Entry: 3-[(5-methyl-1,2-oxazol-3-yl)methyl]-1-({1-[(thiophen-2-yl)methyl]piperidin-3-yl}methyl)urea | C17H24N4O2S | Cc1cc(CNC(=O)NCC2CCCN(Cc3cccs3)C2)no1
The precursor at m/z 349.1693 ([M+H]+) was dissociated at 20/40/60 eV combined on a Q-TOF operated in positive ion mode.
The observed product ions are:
weak [up to 5%]: [141.1026 [C7H13N2O+], 113.0714 [C5H9N2O+], 99.0067, 96.0808 [C6H10N+]]
medium [5 to 30%]: [211.1275 [C11H19N2S+]]
strong [over 30%]: [349.1697 [C17H25N4O2S+], 237.1064 [C12H17N2OS+], 97.0109 [C5H5S+]]
Ion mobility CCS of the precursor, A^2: 176.0
